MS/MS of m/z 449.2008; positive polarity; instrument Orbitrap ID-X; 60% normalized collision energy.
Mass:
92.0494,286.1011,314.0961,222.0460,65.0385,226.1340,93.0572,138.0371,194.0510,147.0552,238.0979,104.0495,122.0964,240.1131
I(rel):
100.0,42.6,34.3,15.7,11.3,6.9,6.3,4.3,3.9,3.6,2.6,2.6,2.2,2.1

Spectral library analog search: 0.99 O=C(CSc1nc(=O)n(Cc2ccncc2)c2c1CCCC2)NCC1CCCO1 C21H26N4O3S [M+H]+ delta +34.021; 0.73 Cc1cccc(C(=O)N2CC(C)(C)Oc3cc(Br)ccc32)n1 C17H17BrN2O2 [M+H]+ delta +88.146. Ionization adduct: [M+H]+. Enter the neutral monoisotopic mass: 448.1933. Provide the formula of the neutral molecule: C25H28N4O2S. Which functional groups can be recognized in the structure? amide, thioether, benzene ring, pyridine, pyrimidine. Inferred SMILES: Cc1cc(C)c(NC(=O)CSc2nc(=O)n(Cc3ccncc3)c3c2CCCC3)c(C)c1.
